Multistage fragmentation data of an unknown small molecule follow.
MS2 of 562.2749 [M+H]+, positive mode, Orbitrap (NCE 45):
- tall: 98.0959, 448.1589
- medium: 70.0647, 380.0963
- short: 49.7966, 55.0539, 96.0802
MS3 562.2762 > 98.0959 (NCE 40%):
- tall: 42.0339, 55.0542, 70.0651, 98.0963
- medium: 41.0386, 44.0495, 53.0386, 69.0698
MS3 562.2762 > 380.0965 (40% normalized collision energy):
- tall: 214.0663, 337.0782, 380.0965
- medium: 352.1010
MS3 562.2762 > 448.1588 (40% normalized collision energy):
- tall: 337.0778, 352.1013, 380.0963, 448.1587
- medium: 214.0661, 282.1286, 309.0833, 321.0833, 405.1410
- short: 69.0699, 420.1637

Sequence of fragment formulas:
C27H35F3N7O3+ -(C21H23F3N6O3)-> C6H12N+
C27H35F3N7O3+ -(C11H22N2)-> C16H13F3N5O3+
C27H35F3N7O3+ -(C6H14N2)-> C21H21F3N5O3+
FORMULA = C27H34F3N7O3
CLASS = Organoheterocyclic compounds / Pyrimidodiazepines
SMILES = COc1cc(C(=O)NC2CCN(C)CC2)c(F)cc1Nc1ncc2c(n1)N(C1CCCC1)CC(F)(F)C(=O)N2C
